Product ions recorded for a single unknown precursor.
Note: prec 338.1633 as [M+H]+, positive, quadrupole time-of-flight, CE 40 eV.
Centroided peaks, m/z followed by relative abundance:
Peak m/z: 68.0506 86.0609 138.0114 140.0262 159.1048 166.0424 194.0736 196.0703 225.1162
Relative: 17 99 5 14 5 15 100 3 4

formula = C17H24ClN3O2
name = (2R,4S)-N-[1-(4-chlorophenyl)piperidin-4-yl]-4-hydroxy-N-methylpyrrolidine-2-carboxamide
smiles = c1(N2CCC(N(C)C(=O)C3CC(O)CN3)CC2)ccc(Cl)cc1
